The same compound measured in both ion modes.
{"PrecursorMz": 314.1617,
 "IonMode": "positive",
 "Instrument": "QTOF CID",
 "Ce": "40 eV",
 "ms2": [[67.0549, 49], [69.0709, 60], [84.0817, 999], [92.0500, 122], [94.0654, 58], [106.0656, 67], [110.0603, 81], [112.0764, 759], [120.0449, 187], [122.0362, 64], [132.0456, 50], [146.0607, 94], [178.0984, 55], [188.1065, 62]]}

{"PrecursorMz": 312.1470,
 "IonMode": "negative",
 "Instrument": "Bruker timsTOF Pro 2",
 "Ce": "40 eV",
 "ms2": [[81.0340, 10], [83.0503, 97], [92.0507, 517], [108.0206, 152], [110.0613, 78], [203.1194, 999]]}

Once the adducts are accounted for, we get 313.1544 from 314.1617 as [M+H]+; 313.1543 from 312.1470 as [M-H]-.
FORMULA	C16H19N5O2
FRAGMENTS	from the [M-H]- precursor, 203.1194 C12H15N2O-; 110.0613 C6H8NO-; 108.0206 C4H2N3O-; 92.0507 C6H6N-; 83.0503 C5H7O-
NAME	N3-phenyl-N1-(1H-pyrazol-4-yl)piperidine-1,3-dicarboxamide
SMILES	O=C(Nc1ccccc1)C1CCCN(C(=O)Nc2cn[nH]c2)C1
